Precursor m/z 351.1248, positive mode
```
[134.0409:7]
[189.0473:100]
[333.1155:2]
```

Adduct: [M+H]+
Which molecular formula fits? C19H15FN4O2
Main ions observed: 189.0473 C10H6FN2O+
What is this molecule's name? 1-(2-fluorophenyl)-N-(2-oxo-1,2,3,4-tetrahydroquinolin-7-yl)-1H-pyrazole-3-carboxamide
What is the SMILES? O=C1CCc2ccc(NC(=O)c3ccn(-c4ccccc4F)n3)cc2N1
MS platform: Bruker timsTOF Pro 2
Energy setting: 40 eV
Collision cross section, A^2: 190.9
